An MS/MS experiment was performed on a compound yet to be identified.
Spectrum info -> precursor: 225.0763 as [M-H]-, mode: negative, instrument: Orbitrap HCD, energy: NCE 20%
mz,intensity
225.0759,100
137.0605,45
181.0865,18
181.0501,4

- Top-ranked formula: C11H14O5
- Into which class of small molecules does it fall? Pyrans / Pyranones and derivatives
- Putative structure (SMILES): C1(C)OCc2c(oc(=O)c(C)c2O)C1(C)O
